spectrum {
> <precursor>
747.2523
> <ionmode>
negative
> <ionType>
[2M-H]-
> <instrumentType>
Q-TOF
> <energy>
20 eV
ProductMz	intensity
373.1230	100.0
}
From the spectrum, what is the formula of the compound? C19H22N2O4S
Product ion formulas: 373.1230 C19H21N2O4S-
